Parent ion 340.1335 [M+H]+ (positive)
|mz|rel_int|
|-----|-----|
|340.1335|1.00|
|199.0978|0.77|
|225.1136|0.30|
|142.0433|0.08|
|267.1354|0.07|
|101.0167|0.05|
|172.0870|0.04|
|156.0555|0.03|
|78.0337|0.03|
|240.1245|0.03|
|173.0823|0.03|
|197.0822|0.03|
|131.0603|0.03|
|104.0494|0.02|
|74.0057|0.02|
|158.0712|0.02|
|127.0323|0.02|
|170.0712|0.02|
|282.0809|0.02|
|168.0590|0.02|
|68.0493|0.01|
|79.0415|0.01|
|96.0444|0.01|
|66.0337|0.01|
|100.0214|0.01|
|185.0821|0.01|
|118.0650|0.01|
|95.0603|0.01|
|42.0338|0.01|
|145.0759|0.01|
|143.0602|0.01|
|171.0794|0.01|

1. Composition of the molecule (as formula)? C16H17N7S
2. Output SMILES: Cc1nsc(N2CCN(c3ccc(-c4cccnc4)nn3)CC2)n1
3. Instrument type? Orbitrap ID-X
4. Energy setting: merged NCE 20/45/60
